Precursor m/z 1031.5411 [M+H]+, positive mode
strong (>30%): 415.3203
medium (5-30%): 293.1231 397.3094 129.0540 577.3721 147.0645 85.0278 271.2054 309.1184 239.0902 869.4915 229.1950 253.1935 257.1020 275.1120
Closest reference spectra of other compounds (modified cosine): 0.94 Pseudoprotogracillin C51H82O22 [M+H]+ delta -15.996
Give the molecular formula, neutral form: C51H82O21
Main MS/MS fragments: 869.4915 C45H73O16+; 577.3721 C33H53O8+; 147.0645 C6H11O4+; 129.0540 C6H9O3+; 85.0278 C4H5O2+
Which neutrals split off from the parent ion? C6H10O5 (an anhydrohexose) to 869.4915
From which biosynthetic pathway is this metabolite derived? Terpenoids / Steroids / Furostane steroids
List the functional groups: alcohol; glycoside; steroid-type tetracycle
SMILES: CC1=C(CCC(C)COC2OC(CO)C(O)C(O)C2O)OC2CC3C4CC=C5CC(OC6OC(CO)C(OC7OC(C)C(O)C(O)C7O)C(O)C6OC6OC(C)C(O)C(O)C6O)CCC5(C)C4CCC3(C)C12
Identify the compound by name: Pseudoprotodioscin
Instrument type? Orbitrap ID-X
CE: NCE 15
